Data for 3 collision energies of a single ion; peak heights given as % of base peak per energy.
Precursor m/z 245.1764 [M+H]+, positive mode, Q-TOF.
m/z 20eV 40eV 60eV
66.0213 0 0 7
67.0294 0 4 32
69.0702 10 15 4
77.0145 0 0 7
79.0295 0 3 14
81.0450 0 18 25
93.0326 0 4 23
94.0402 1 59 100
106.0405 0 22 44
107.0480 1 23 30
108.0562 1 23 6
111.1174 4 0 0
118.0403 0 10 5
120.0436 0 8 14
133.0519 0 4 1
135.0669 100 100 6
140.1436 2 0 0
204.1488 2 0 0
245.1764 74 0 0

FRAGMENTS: 135.0669 C6H7N4+, 120.0436 C5H4N4+, 108.0562 C5H6N3+, 107.0480 C5H5N3+, 106.0405 C5H4N3+, 81.0450 C4H5N2+, 79.0295 C4H3N2+, 69.0702 C5H9+
FORMULA: C14H20N4
SMILES: CN(c1cnc(C#N)cn1)C1CCCCCCC1
